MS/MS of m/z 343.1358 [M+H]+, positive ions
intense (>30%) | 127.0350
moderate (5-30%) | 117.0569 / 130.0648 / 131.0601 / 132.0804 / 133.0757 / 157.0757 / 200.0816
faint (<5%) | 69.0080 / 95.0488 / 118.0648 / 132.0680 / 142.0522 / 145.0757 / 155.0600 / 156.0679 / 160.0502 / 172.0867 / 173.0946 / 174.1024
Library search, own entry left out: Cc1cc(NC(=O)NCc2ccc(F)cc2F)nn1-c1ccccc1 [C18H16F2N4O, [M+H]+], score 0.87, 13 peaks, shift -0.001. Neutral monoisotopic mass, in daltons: 342.1292. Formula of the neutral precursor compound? C18H16F2N4O. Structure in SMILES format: Cc1cc(NC(=O)NCc2ccc(F)c(F)c2)nn1-c1ccccc1. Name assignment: 1-[(3,4-difluorophenyl)methyl]-3-(5-methyl-1-phenyl-1H-pyrazol-3-yl)urea. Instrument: Orbitrap ID-X. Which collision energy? NCE 60%.
